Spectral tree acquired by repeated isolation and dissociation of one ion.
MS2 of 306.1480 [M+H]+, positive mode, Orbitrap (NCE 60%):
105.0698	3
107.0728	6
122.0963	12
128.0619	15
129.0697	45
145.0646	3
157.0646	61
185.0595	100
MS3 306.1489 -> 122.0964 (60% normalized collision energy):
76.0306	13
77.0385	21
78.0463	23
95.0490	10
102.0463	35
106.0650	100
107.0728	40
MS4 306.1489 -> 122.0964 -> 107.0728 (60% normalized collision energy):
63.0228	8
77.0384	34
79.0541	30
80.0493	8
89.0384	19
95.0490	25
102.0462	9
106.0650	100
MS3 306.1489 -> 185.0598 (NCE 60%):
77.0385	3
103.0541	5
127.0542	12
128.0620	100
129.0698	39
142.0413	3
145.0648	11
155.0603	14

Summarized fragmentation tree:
C20H20NO2+ -(C12H8O2)-> C8H12N+ -(CH3)-> C7H9N+
C20H20NO2+ -(C8H11N)-> C12H9O2+
Candidate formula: C20H19NO2
Annotation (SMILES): c1(C)ccc2c(c1)OC=CC(C(=O)Nc1cc(C)ccc1C)=C2
